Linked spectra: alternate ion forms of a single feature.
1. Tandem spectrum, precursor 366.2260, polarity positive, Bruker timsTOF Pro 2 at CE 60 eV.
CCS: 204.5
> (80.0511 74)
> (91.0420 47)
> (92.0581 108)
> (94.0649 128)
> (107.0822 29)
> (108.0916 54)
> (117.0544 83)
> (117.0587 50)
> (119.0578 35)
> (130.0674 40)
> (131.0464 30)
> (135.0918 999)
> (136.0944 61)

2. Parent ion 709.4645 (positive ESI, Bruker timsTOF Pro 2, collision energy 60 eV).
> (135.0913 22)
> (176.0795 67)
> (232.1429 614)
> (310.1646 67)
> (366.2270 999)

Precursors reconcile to 343.2368 from 366.2260 as [M+Na]+; 343.2376 from 709.4645 as [2M+Na]+.
Proposed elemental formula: C19H29N5O. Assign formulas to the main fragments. from the [2M+Na]+ precursor, 366.2270 C19H29N5NaO+; 310.1646 C15H21N5NaO+; 232.1429 C11H19N3NaO+; 176.0795 C7H11N3NaO+. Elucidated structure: CC(C)c1cc(C(=O)NC2CCCc3c2cnn3C)nn1C(C)(C)C.
